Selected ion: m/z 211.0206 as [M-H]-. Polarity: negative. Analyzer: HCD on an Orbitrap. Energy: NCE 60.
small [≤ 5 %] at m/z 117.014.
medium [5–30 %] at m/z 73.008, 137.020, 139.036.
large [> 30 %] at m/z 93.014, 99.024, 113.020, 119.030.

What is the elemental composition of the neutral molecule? C10H6F2O3. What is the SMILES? Cc1c(C(=O)O)oc2c(F)cc(F)cc12.
